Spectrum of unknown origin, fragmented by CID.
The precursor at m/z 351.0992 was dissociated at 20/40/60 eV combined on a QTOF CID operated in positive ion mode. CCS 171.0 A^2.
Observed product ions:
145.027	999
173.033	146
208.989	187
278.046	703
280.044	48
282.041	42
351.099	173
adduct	[M+H]+
precursor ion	C14H18F3N2O3S+
formula	C14H17F3N2O3S
rdbe	6
smiles	CN(C)C(=O)C1CCCN1S(=O)(=O)c1cccc(C(F)(F)F)c1
